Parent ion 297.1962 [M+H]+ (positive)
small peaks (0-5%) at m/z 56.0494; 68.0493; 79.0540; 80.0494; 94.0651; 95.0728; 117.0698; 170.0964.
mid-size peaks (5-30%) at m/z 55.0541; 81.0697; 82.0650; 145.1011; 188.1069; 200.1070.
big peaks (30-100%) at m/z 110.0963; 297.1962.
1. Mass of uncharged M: 296.1889
2. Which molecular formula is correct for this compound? C19H24N2O
3. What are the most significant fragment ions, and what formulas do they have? 188.1069 C12H14NO+; 110.0963 C7H12N+; 82.0650 C5H8N+
4. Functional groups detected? lactam; tertiary amine; benzene ring; piperidine
5. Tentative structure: O=C1c2cccc3c2C(CCC3)CN1C1CN2CCC1CC2
6. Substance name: Palonosetron
7. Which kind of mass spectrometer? Orbitrap ID-X, MSn scans merged into one pseudo-MS2
8. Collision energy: NCE 20/40/45/60 merged
